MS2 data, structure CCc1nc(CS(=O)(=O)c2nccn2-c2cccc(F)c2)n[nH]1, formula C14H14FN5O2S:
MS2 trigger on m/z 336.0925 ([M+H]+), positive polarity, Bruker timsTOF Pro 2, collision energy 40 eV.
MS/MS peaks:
30-100%: 110.071 [C5H8N3+] 150.035 163.067 [C9H8FN2+] 209.018 [C9H6FN2OS+]. 5-30%: 109.045 [C7H6F+] 111.024 122.040 126.066 136.056 181.024 [C8H6FN2S+]. 0-5%: 123.047 166.014 189.083 211.015 [C6H5N5O2S+] 227.028 [C9H8FN2O2S+] 272.132.
CCS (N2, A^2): 173.0
